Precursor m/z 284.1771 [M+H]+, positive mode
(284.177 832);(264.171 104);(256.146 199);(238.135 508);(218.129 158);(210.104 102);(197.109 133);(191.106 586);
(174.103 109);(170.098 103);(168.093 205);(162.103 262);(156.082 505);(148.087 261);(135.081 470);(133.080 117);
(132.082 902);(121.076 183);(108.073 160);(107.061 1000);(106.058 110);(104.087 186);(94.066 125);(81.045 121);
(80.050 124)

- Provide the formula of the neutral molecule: C14H22FN3O2
- Connectivity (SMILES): CCOCc1nc(C)cc(N2CCOC(CCF)C2)n1
- Instrument: Bruker timsTOF Pro 2
- Energy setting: 40 eV
- CCS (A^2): 170.5
